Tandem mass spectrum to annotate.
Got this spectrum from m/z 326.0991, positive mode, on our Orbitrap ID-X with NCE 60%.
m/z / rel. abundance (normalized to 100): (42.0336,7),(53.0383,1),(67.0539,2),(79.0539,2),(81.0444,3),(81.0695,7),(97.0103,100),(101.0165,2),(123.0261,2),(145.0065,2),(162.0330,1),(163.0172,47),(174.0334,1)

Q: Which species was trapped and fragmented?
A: [M+H]+
Q: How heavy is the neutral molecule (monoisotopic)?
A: 325.0919
Q: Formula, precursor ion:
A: C14H20N3O2S2+
Q: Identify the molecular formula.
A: C14H19N3O2S2
Q: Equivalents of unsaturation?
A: 7
Q: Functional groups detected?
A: sulfonamide; thiophene; imidazole
Q: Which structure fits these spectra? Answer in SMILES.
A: Cn1cnc(S(=O)(=O)NCC2(c3cccs3)CCCC2)c1
